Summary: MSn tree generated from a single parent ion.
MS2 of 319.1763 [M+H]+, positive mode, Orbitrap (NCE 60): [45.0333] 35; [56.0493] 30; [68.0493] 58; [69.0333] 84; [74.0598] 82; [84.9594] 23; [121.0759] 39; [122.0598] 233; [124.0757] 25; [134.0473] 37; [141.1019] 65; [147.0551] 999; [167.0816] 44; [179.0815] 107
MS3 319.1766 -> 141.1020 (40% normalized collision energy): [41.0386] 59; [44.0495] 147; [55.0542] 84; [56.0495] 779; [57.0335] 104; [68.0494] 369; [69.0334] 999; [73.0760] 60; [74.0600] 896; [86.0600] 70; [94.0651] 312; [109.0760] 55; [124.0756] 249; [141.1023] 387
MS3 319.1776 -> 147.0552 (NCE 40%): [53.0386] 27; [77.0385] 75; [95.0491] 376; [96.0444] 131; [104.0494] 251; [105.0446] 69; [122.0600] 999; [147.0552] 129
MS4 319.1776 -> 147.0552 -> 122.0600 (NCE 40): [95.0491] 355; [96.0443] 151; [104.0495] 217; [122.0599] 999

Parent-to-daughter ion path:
C16H23N4O3+ -(C9H10N2O2)-> C7H13N2O+
C16H23N4O3+ -(C8H16N2O2)-> C8H7N2O+
1. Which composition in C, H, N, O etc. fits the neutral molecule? C16H22N4O3
2. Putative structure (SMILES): C(=O)(NC1CN(C(=O)Nc2cc(CCOC)ccn2)C1)C1CC1
